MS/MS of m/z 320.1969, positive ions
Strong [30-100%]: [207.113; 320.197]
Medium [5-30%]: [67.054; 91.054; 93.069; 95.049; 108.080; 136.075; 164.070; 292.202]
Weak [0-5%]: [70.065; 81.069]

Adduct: [M+H]+
Candidate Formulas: C17H25N3O3 (+0.1 ppm), C10H25N9OS (-2.0 ppm), C10H22FN9O2 (+4.9 ppm); 8 CHNOPSFCl formulas within 5 ppm
Formula: C17H25N3O3
Fragments: 292.202 C16H26N3O2+; 207.113 C11H15N2O2+; 164.070 C9H10NO2+; 136.075 C8H10NO+; 108.080 C7H10N+; 95.049 C6H7O+; 93.069 C7H9+; 67.054 C5H7+
Rdbe: 7
Groups: amide; lactam; pyridine; piperazine
Smiles: CC(C)CC1C(=O)NCCN1C(=O)c1cc(C(C)C)[nH]c(=O)c1
Instrument: Orbitrap ID-X
Collision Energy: stepped or merged NCE 20/30/60
